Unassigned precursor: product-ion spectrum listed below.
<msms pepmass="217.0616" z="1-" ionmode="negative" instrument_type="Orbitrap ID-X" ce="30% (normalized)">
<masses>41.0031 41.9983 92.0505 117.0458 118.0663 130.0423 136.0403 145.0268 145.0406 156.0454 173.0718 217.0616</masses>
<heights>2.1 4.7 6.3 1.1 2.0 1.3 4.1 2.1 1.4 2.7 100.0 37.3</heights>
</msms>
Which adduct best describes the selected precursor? [M-H]-
Determine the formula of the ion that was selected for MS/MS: C11H9N2O3-
Label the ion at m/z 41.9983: CNO-
Which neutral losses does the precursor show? CO2 (carbon dioxide) to 173.0718
Diagnostic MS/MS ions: 41.9983 = cyanate
Top-ranked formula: C11H10N2O3
Degree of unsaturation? 8
Moieties: carboxylic acid, lactam, benzene ring
Connectivity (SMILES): CC1=NN(c2ccc(C(=O)O)cc2)C(=O)C1
